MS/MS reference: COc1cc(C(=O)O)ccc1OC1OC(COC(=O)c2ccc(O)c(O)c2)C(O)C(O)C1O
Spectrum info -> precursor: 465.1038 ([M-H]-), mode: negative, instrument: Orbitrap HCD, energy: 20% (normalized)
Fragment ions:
30-100%: 297.0598 465.1028
5-30%: 153.0187 167.0345
